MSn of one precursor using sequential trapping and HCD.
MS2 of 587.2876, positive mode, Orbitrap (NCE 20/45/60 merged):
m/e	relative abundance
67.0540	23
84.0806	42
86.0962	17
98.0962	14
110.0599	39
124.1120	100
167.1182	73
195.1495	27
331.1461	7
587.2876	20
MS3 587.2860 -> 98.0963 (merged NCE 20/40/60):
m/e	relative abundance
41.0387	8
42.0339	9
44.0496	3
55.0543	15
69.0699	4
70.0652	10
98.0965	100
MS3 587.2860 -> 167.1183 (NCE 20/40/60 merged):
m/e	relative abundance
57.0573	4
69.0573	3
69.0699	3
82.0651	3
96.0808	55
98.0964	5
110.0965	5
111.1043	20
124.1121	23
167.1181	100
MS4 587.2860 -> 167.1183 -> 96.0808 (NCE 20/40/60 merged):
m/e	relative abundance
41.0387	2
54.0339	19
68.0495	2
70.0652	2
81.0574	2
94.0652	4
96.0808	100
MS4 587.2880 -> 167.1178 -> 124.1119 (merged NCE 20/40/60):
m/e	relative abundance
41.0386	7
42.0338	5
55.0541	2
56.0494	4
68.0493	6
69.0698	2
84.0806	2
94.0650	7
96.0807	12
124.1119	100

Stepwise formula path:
C33H39N4O6+ -(C27H27N3O6)-> C6H12N+
C33H39N4O6+ -(C24H24N2O5)-> C9H15N2O+ -(C3H5NO)-> C6H10N+
C33H39N4O6+ -(C24H24N2O5)-> C9H15N2O+ -(CHNO)-> C8H14N+
adduct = [M+H]+
formula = C33H38N4O6
smiles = CCc1c2c(nc3ccc(OC(=O)N4CCC(N5CCCCC5)CC4)cc13)-c1cc3c(c(=O)n1C2)COC(=O)C3(O)CC
name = irinotecan
